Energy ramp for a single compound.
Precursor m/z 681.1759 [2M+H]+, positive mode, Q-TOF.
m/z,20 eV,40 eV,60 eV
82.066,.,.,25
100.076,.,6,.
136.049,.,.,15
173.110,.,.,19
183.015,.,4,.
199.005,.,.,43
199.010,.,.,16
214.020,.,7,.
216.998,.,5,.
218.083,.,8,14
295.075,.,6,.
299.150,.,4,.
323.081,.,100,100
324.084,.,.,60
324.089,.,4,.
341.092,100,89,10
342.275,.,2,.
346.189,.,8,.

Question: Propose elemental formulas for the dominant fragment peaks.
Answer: 323.081 C13H15N4O4S+
Question: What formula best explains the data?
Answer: C13H16N4O5S
Question: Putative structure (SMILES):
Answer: CCn1cc(CNS(=O)(=O)c2ccc(OC)c(C(=O)O)c2)nn1
